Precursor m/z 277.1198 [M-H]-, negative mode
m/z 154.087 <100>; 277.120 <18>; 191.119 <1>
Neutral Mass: 278.1267
Formula: C14H18N2O4
Fragments: 154.087 C8H12NO2-
Smiles: Cc1cc(CC(=O)N2CCC3(CC2)CC3C(=O)O)no1
Instrument: Bruker timsTOF Pro 2
Collision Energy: 20 eV
Ccs: 167.2
